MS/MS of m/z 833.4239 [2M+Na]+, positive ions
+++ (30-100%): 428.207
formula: C23H27N5O2
fragments: 428.207 C23H27N5NaO2+
instrument: Bruker timsTOF Pro 2
collision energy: 60 eV
ccs: 282.4
